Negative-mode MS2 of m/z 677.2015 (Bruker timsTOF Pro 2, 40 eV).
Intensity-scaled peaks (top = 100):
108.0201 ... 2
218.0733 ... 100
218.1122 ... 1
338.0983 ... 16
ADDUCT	[2M-H]-
FORMULA	C15H18FN3O3S
FRAGMENTS	338.0983 C15H17FN3O3S-; 218.0733 C11H9FN3O-
GROUPS	amide; sulfone; benzene ring; pyrazole; aryl fluoride
SMILES	CCS(=O)(=O)CCn1ccc(NC(=O)Cc2cccc(F)c2)n1
